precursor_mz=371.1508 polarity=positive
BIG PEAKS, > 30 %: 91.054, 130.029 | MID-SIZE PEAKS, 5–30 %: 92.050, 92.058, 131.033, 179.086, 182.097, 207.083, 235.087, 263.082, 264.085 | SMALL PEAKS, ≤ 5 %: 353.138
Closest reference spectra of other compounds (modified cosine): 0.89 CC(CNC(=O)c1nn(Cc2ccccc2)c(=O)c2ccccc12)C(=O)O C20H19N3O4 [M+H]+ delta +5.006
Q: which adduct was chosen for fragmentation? [M+H]+
Which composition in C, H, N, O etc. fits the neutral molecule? C22H18N4O2
Fragment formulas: 263.082 C16H11N2O2+; 130.029 C8H4NO+; 91.054 C7H7+
What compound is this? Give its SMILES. O=C(NCc1ccccn1)c1nn(Cc2ccccc2)c(=O)c2ccccc12
Instrument: Bruker timsTOF Pro 2
CE: 40 eV
CCS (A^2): 191.6
